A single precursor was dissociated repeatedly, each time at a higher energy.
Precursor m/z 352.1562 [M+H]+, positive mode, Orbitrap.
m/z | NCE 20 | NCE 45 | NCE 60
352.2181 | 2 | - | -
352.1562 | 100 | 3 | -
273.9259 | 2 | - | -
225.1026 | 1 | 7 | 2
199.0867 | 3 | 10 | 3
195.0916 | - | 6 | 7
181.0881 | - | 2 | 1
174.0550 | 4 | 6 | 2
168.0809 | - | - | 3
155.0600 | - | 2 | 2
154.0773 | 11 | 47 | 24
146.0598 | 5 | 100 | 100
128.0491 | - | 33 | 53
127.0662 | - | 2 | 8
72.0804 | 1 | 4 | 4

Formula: C19H18FN5O
Smiles: Cc1ncnc(N2CCN(C(=O)c3nccc4ccccc34)CC2)c1F
